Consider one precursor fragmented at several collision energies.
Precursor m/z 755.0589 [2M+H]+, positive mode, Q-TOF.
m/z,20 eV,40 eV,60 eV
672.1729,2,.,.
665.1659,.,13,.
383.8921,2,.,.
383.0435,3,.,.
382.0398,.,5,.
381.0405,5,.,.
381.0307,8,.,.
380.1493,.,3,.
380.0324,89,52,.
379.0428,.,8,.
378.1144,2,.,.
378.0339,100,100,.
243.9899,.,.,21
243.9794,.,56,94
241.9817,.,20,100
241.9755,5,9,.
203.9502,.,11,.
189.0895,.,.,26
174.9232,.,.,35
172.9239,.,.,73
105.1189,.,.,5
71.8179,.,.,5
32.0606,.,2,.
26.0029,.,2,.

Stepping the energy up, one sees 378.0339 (C17H17BrNO4+) lose its lead to 241.9817 (C9H9BrNO2+).
Formula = C17H16BrNO4
Smiles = O=C(c1occc1Br)N1CCCC1c1cccc2c1OCCO2
